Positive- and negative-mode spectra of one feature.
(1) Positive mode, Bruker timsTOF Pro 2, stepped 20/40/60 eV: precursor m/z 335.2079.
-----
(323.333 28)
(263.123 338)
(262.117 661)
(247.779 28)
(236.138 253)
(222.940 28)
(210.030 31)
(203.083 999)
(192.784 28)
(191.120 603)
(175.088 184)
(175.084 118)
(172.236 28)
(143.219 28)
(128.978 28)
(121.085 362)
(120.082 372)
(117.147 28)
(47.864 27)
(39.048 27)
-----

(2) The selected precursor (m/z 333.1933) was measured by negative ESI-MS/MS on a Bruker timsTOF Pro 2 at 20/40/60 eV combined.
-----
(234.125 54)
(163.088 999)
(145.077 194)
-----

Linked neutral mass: 334.2006 from 335.2079 as [M+H]+; 334.2006 from 333.1933 as [M-H]-
Question: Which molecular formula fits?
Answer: C17H26N4O3
Question: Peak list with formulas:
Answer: from the [M-H]- precursor, 234.125 C12H16N3O2-, 163.088 C9H11N2O-, 145.077 C9H9N2-
Question: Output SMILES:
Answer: Cc1cccc(N(CCC(N)=O)CC(=O)NC(=O)NC(C)(C)C)c1
